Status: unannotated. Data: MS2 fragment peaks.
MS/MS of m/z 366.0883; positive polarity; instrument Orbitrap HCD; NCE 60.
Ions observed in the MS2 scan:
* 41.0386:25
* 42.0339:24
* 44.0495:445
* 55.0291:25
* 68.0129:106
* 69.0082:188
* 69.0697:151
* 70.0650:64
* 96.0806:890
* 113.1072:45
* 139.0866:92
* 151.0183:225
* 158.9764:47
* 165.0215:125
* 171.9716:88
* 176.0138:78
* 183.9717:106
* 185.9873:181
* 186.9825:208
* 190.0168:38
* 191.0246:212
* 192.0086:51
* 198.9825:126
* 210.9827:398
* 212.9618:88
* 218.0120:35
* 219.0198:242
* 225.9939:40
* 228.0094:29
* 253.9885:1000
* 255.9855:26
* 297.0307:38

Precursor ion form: [M+H]+
Determine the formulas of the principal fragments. 253.9885 C10H6Cl2N3O+; 210.9827 C9H5Cl2N2+; 96.0806 C6H10N+; 69.0082 C2HN2O+; 44.0495 C2H6N+
Can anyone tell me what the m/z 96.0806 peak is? C6H10N+
Anyone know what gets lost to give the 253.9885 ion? C6H12N2
Elemental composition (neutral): C16H17Cl2N5O
Q: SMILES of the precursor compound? O=C(NCCN1CC=CC1)Nc1ccn(-c2ccc(Cl)cc2Cl)n1
